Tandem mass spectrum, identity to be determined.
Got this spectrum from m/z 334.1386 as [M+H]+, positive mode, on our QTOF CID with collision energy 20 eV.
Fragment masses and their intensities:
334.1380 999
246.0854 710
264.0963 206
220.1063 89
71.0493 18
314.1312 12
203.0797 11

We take [M+H]+, so the intact neutral weighs 334.1386 - 1.0073 = 333.1313 Da.
Of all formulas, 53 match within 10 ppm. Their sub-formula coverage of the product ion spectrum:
C12H15F4N7 -3.6 ppm, 100%
C14H18F3N3O3 +3.9 ppm, 100%
C9H16F5N7O -7.0 ppm, 100%
C17H17F2N3O2 +7.3 ppm, 100%
C14H18F3N3O3 and C12H15F4N7 tie on the fragments. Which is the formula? C14H18F3N3O3 (+3.9 ppm, RDBE 6).
Candidate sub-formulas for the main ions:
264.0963 C10H13F3N3O2+, loss of C4H6O
246.0854 C10H11F3N3O+, loss of C4H8O2
220.1063 C9H13F3N3+, loss of C5H6O3
Portions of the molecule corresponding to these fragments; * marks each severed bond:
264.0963 *OC(=O)N1CCC(c2ncc(C(F)(F)F)[nH]2)CC1
246.0854 *C(=O)N1CCC(c2ncc(C(F)(F)F)[nH]2)CC1
220.1063 *N1CCC(c2ncc(C(F)(F)F)[nH]2)CC1
Structure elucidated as n1cc(C(F)(F)F)[nH]c1C1CCN(C(=O)OC2CCOC2)CC1; its formula is C14H18F3N3O3.
